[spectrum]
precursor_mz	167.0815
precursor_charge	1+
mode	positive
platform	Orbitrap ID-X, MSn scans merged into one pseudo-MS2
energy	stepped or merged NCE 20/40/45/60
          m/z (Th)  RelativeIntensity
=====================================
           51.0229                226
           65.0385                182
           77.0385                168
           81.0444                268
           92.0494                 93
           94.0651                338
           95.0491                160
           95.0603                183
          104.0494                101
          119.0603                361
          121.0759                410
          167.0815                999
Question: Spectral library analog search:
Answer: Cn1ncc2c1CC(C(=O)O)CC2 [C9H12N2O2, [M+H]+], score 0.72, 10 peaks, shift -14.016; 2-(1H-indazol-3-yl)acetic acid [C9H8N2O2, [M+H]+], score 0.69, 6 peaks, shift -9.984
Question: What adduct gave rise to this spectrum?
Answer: [M+H]+
Question: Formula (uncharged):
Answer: C8H10N2O2
Question: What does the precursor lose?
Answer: CH2O2 (formic acid (or H2O + CO)) to 121.0759
Question: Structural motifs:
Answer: carboxylic acid; imidazole
Question: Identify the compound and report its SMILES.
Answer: O=C(O)C1CCn2cncc2C1
